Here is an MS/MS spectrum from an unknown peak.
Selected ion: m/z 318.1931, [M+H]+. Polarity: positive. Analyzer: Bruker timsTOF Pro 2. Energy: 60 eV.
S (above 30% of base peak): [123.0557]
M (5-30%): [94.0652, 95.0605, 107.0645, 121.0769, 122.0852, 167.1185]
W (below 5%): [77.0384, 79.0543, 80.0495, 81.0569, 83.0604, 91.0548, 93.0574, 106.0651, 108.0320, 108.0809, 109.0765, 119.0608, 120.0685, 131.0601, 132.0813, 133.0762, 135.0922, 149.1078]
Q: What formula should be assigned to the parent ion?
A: C16H24N5O2+
Q: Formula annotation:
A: C16H23N5O2
Q: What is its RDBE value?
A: 8
Q: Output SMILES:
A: CCc1cc(C(=O)NCC2CCCOC2c2ccnn2C)[nH]n1
